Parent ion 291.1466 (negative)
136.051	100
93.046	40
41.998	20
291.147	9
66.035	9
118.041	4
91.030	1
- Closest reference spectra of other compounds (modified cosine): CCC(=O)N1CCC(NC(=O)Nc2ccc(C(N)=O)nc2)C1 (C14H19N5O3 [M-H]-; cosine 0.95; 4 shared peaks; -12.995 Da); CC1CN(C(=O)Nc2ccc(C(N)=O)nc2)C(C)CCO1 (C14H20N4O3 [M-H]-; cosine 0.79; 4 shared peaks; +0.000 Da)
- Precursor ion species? [M-H]-
- Possible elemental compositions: C14H20N4O3 (+1.1 ppm), C12H22F2N4S (+1.9 ppm), C14H28O2S2 (+2.8 ppm), C9H21ClN8O (+4.1 ppm), C8H21N8O2P (+4.7 ppm); 7 CHNOPSFCl formulas within 5 ppm
- Write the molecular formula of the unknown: C14H20N4O3
- What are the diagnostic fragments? 41.998 = cyanate
- Any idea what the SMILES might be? CC1(C)CC(NC(=O)Nc2ccc(C(N)=O)nc2)CCO1
- Instrument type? Orbitrap ID-X, MSn scans merged into one pseudo-MS2
- CE: merged NCE 20/30/40/60
